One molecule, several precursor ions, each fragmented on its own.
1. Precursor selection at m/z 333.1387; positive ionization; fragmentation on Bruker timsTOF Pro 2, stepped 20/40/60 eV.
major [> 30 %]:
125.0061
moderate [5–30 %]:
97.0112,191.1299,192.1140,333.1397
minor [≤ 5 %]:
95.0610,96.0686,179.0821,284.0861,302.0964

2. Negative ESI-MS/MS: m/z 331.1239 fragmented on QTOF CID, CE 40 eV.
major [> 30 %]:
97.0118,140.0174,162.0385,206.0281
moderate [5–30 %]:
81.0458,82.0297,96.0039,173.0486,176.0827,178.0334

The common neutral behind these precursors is 332.1314 from 333.1387 as [M+H]+, 332.1312 from 331.1239 as [M-H]-.
What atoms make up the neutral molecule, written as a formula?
C16H20N4O2S
Annotate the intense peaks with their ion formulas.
from the [M-H]- precursor, 206.0281 C10H8NO2S-, 162.0385 C9H8NS-, 140.0174 C6H6NOS-, 97.0118 C5H5S-, 82.0297 C4H4NO-
Annotated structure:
Cc1sccc1C(=O)NC1CCC(=O)N(C)C1c1ccnn1C
